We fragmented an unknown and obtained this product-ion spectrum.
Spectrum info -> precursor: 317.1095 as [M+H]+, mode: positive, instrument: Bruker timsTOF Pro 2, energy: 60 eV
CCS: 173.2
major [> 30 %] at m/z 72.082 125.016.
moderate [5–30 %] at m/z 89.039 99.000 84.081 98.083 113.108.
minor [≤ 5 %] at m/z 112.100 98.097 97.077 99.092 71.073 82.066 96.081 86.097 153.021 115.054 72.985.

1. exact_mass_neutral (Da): 316.1012
2. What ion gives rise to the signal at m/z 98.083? C5H10N2+
3. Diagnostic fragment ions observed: 125.016 = chlorobenzyl
4. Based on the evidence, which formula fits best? C14H21ClN2O2S
5. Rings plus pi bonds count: 5
6. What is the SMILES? Cc1ccc(S(=O)(=O)N2CCN(C)C(C)C2C)cc1Cl
